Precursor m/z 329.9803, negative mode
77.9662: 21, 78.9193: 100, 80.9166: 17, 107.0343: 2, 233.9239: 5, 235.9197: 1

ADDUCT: [M-H]-
FORMULA: C12H14BrNO3S
PRECURSOR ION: C12H13BrNO3S-
SMILES: O=S(=O)(NC1C=CC(CO)C1)c1ccccc1Br
INSTRUMENT: Bruker timsTOF Pro 2
COLLISION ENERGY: 60 eV
CCS: 160.1
